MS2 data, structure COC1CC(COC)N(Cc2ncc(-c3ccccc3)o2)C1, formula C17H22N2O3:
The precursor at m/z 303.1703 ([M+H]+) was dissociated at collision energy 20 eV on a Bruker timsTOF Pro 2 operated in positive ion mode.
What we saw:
- 303.171 / 64
- 271.146 / 3
- 158.118 / 100
- 158.061 / 60
- 103.056 / 5
CCS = 174.4
